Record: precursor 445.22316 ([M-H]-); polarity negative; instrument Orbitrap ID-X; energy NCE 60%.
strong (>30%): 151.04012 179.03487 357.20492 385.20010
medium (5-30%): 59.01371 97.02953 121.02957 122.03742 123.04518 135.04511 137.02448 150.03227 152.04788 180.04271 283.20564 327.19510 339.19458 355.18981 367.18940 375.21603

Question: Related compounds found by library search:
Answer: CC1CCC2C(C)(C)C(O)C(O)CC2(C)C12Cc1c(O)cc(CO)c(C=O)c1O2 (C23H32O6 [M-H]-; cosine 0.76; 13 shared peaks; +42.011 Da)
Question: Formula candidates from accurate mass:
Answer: C25H34O7 (0.0 ppm), C18H34N6O5S (-1.6 ppm), C17H40FN4O2PS2 (-2.2 ppm), C14H36ClN8O4P (+4.2 ppm); 66 CHNOPSFCl formulas within 5 ppm
Question: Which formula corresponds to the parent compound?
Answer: C25H34O7
Question: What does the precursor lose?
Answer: C2H4O2 (acetic acid) to 385.20010
Question: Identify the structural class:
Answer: Benzofurans
Question: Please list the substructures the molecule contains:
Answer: ester; aldehyde; phenol; alcohol; benzene ring
Question: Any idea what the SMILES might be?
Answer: CC(=O)OC1C(O)CC2(C)C(CCC(C)C23Cc2c(O)cc(CO)c(C=O)c2O3)C1(C)C
